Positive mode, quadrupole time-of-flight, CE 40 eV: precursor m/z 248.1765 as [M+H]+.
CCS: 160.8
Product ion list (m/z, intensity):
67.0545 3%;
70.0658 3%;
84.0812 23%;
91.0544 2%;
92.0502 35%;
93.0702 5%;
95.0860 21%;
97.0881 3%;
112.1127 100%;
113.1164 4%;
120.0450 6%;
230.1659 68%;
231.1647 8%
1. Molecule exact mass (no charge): 247.1685
2. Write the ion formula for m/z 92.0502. C6H6N+
3. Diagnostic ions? 84.0812 = tetrahydropyridinium (piperidine type)
4. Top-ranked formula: C14H21N3O
5. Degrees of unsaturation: 6
6. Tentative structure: Cc1cccc(C(=O)N2CCCCC2C(C)N)n1
